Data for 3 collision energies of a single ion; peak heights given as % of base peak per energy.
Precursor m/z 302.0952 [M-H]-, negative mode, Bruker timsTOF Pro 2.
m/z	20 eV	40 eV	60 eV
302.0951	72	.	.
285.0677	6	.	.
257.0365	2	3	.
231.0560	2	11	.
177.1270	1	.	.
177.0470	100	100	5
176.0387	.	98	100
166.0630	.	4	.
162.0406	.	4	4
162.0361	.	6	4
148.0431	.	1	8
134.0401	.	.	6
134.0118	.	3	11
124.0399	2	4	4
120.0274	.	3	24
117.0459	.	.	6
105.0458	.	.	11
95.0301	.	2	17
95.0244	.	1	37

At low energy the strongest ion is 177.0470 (C9H6FN2O-), but at high energy 176.0387 (C9H5FN2O-) outgrows it.
{"fragments": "177.0470 C9H6FN2O-; 176.0387 C9H5FN2O-; 134.0118 C6H2N2O2-; 105.0458 C6H5N2-; 95.0301 C6H4F-; 95.0244 C4H3N2O-", "formula": "C15H14FN3O3", "smiles": "NC(=O)C1CCC1C(=O)Nc1cc(-c2cccc(F)c2)on1"}
